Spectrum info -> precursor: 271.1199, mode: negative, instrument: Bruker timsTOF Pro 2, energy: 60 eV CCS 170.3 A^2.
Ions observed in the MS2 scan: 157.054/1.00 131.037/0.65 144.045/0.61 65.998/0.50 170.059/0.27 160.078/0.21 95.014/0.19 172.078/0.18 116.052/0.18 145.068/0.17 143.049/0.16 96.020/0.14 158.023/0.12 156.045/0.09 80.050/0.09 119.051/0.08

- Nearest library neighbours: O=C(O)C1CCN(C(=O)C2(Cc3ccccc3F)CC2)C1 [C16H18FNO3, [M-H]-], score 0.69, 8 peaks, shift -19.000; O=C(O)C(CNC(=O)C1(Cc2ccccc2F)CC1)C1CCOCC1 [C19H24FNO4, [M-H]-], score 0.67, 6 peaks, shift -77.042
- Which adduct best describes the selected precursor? [M-H]-
- Formulas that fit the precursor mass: C14H16N4O2 (-0.5 ppm), C9H17ClN8 (+2.6 ppm), C12H21N2O3P (-6.6 ppm), C6H21ClN8S (-9.8 ppm); 22 CHNOPSFCl formulas within 10 ppm
- what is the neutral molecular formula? C14H16N4O2
- What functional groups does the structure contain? amide, methoxy, benzene ring, pyrrolidine
- Proposed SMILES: COc1ccccc1C1CCN(C(=O)c2c[nH]nn2)C1
